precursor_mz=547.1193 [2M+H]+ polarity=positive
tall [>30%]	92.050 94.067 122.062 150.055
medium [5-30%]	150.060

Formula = C13H11N3O2S
Precursor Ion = C26H23N6O4S2+
Smiles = Cc1ccn(Cc2nc(-c3ccsc3)no2)c(=O)c1
Name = 4-methyl-1-{[3-(thiophen-3-yl)-1,2,4-oxadiazol-5-yl]methyl}-1,2-dihydropyridin-2-one
Instrument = Bruker timsTOF Pro 2
Collision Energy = 60 eV
